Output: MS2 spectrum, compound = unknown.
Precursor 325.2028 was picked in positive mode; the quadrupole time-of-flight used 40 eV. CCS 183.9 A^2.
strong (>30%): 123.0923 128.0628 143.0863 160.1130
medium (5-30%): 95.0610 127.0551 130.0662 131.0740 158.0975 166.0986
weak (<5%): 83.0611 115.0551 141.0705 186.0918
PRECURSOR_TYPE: [M+H]+
What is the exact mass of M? 324.1950
Any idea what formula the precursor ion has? C19H25N4O+
Peak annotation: 160.1130 C11H14N+, 158.0975 C11H12N+, 143.0863 C11H11+, 128.0628 C10H8+, 123.0923 C7H11N2+
Propose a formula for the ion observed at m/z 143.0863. C11H11+
The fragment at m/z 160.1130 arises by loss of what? C8H11N3O
Which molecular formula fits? C19H24N4O
Note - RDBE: 10
Functional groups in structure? urea, benzene ring, pyrazole
Annotated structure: N1(C(=O)NC(C)Cc2cc(C)[nH]n2)Cc2ccccc2C2(CC2)C1
